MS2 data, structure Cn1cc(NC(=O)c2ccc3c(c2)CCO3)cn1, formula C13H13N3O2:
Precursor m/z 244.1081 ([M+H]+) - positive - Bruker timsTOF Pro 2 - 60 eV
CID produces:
MEDIUM: [147.0444]
TALL: [119.0497, 91.0547]
